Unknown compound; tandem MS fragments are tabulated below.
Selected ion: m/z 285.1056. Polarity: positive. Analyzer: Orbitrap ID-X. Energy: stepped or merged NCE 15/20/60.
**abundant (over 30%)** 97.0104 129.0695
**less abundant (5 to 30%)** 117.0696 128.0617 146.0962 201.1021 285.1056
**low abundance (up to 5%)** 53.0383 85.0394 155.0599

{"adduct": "[M+H-H2O]+", "formula": "C16H18N2O2S", "groups": "alcohol; urea; benzene ring; thiophene", "smiles": "O=C(NCc1cccs1)NCC1(O)CCc2ccccc21"}
